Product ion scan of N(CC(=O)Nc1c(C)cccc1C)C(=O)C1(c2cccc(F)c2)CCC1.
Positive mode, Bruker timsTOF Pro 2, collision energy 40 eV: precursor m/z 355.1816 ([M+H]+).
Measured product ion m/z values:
small at m/z 129.0700 147.0604.
medium at m/z 109.0452 121.0453 122.0968.
large at m/z 149.0768.
CCS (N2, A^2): 184.5
